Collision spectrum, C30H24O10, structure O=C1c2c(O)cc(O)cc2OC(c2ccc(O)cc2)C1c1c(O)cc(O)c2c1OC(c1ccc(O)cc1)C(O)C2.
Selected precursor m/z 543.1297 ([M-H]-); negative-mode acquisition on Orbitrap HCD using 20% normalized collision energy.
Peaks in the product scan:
strong (>30%): 125.0244 [C6H5O3-] 151.0037 [C7H3O4-] 417.0988 [C24H17O7-]
medium (5-30%): 543.1337
